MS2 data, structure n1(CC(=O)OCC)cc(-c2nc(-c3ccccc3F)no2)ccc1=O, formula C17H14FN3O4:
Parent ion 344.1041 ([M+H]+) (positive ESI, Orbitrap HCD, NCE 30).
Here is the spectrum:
strong (>30%): 208.061 270.068 298.063
medium (5-30%): 133.040 151.050 180.029
weak (<5%): 105.033 105.045 242.071 288.079
